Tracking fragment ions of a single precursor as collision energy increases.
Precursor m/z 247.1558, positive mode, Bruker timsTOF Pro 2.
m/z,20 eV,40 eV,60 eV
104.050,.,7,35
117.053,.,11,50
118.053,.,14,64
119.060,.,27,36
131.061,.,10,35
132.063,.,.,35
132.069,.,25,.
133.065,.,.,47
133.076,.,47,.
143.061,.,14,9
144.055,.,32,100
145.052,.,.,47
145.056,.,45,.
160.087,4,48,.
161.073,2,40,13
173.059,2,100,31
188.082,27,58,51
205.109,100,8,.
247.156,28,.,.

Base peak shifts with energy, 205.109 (C10H13N4O+) first, then 144.055 (C8H6N3+) at the top of the ramp.
Question: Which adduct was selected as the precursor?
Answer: [M+H]+
Question: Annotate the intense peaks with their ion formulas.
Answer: 205.109 C10H13N4O+, 188.082 C10H10N3O+, 173.059 C9H7N3O+, 160.087 C9H10N3+, 144.055 C8H6N3+, 143.061 C9H7N2+, 104.050 C7H6N+
Question: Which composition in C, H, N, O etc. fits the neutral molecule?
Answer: C13H18N4O
Question: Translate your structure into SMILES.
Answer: CC(C)Oc1cncc(-c2cnn(C)c2CN)c1
